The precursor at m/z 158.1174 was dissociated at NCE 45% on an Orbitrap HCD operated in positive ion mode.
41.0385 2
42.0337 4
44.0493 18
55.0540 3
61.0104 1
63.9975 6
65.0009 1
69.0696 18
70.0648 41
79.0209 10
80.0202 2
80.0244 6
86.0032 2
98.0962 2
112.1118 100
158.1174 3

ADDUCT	[M+H]+
NEUTRAL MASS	157.1103
FORMULA	C8H15NO2
FRAGMENTS	112.1118 C7H14N+, 70.0648 C4H8N+, 44.0493 C2H6N+
NEUTRAL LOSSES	CH2O2 (formic acid (or H2O + CO)) to 112.1118
SMILES	CC1CCN(CC(=O)O)CC1
NAME	(4-methylpiperidin-1-yl)acetic acid
